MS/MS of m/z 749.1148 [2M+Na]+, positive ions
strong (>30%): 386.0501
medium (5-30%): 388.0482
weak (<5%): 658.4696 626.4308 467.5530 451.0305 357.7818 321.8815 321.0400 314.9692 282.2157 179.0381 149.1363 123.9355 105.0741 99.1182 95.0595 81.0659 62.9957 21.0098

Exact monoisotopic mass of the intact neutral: 363.0622. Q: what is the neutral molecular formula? C16H14ClN3O5. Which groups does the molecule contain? carboxylic acid, amide, urea, benzene ring, furan, aryl chloride. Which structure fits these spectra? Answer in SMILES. O=C(NCc1ccc(C(=O)O)o1)c1ccc(Cl)c(N2CCNC2=O)c1. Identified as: 5-({[4-chloro-3-(2-oxoimidazolidin-1-yl)phenyl]formamido}methyl)furan-2-carboxylic acid. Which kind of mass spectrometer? Bruker timsTOF Pro 2. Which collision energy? 60 eV. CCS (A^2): 237.3.
